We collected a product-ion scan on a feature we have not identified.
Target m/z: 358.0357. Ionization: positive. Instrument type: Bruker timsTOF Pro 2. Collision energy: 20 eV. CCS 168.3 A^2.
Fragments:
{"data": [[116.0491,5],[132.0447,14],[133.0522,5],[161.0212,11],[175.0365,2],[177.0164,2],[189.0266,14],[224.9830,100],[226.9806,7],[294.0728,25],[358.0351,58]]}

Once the [M+H-NH3]+ adduct is accounted for, M = 358.0357 + 16.0193 = 374.0550 Da.
Formula: C15H13F3N2O4S, +0.4 ppm, RDBE 9 (one of 182 candidates at 10 ppm).
Annotated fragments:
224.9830 C7H4F3O3S+, loss of C8H7NO
161.0212 C7H4F3O+, loss of C8H7NO3S
133.0522 C8H7NO+, loss of C7H4F3O3S
132.0447 C8H6NO+, loss of C7H5F3O3S
116.0491 C8H6N+, loss of C7H5F3O4S
Fragmentation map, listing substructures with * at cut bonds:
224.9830 *S(=O)(=O)c1ccc(OC(F)(F)F)cc1
161.0212 *c1ccc(OC(F)(F)F)cc1
133.0522 *C(=O)c1ccccc1N(*)C
132.0447 *C(=O)c1ccccc1N(*)C
The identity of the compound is CN(c1ccccc1C(N)=O)S(=O)(=O)c1ccc(OC(F)(F)F)cc1, formula C15H13F3N2O4S.
